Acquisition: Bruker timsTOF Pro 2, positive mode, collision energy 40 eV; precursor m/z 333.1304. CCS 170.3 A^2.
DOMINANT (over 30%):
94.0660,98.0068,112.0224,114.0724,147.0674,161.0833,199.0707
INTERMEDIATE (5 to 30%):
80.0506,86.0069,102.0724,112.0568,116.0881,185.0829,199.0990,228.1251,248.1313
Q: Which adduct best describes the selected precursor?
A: [M+H]+
Q: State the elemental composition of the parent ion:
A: C15H18FN6S+
Q: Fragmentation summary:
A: 199.0707 C9H12FN2S+, 114.0724 C6H9FN+, 98.0068 C4H4NS+
Q: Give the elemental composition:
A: C15H17FN6S
Q: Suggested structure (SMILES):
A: CN(CC1CC(F)CN1Cc1nccs1)c1nccnc1C#N
